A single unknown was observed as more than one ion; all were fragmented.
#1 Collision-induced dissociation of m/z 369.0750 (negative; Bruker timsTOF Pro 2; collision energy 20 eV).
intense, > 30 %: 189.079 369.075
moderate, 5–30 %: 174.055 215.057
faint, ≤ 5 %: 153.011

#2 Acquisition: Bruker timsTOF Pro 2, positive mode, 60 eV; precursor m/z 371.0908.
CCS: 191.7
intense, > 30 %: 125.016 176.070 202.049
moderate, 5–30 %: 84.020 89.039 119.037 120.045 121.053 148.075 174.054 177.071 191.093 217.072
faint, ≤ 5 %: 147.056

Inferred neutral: 370.0823 from 369.0750 as [M-H]-, 370.0835 from 371.0908 as [M+H]+
formula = C18H15ClN4O3
fragments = from the [M+H]+ precursor, 217.072 C10H9N4O2+; 191.093 C9H11N4O+; 125.016 C7H6Cl+; 89.039 C7H5+
smiles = COc1ccccc1-c1nnc(NC(=O)C2Cc3cc(Cl)ccc3O2)[nH]1
name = 5-chloro-N-[5-(2-methoxyphenyl)-4H-1,2,4-triazol-3-yl]-2,3-dihydro-1-benzofuran-2-carboxamide
